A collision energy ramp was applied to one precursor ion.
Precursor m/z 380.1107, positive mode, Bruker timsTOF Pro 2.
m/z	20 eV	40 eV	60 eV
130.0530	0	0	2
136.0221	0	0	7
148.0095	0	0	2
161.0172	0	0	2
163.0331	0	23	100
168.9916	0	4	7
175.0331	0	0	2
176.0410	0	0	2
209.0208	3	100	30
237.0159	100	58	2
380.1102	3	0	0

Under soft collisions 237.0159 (C10H9N2OS2+) leads; under hard collisions 163.0331 (C8H7N2S+) leads.
Question: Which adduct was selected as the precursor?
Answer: [M+H]+
Question: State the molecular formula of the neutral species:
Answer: C17H21N3O3S2
Question: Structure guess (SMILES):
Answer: Cc1sc2ncnc(SCC(=O)OCC(=O)NC3CCCC3)c2c1C
